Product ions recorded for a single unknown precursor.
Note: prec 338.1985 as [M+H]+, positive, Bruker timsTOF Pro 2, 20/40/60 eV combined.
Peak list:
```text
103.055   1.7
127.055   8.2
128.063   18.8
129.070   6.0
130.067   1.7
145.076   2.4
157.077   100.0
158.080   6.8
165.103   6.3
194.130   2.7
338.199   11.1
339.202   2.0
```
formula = C19H23N5O
groups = amide; benzene ring; pyrazole
smiles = CCn1cc(C(=O)NCc2ccc(-c3ccn[nH]3)cc2)c(C(C)C)n1
